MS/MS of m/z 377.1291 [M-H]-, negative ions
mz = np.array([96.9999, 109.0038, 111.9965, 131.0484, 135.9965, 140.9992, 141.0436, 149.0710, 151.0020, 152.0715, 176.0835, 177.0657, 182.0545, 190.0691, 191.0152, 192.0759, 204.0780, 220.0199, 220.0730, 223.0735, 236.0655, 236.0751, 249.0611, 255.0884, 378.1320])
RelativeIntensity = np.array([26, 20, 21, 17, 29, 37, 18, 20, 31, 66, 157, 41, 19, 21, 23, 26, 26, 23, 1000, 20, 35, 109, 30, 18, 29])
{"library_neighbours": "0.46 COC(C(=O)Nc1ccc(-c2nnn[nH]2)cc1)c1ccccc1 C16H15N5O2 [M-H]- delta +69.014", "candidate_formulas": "C17H22N4O4S (+0.5 ppm), C19H23ClF4O (-2.6 ppm), C17H22F4N2OS (-6.7 ppm); 122 CHNOPSFCl formulas within 10 ppm", "formula": "C17H22N4O4S", "fragments": "177.0657 C9H9N2O2-, 152.0715 C8H10NO2-", "smiles": "O1CCC(c2nc(C(=O)Nc3nc(CN4CCOCC4)cs3)co2)CC1", "name": "N-{4-[(morpholin-4-yl)methyl]-1,3-thiazol-2-yl}-2-(oxan-4-yl)-1,3-oxazole-4-carboxamide", "instrument": "Bruker timsTOF Pro 2", "collision_energy": "60 eV", "ccs": "205.9"}
